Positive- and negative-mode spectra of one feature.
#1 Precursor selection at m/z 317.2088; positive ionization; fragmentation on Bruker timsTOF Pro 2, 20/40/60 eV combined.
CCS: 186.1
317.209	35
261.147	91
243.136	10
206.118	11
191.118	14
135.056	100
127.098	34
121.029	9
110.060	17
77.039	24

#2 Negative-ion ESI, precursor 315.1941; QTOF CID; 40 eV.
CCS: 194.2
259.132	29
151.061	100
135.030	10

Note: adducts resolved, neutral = 316.2015 from 317.2088 as [M+H]+; 316.2014 from 315.1941 as [M-H]-.
- Neutral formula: C16H24N6O
- Assign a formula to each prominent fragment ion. from the [M-H]- precursor, 259.132 C12H15N6O-; 151.061 C6H7N4O-; 135.030 C5H3N4O-
- Elucidated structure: CC(C)c1nnc(NC(=O)c2cc(C3CC3)n(C(C)(C)C)n2)[nH]1
- Molecule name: 1-tert-butyl-5-cyclopropyl-N-[5-(propan-2-yl)-4H-1,2,4-triazol-3-yl]-1H-pyrazole-3-carboxamide
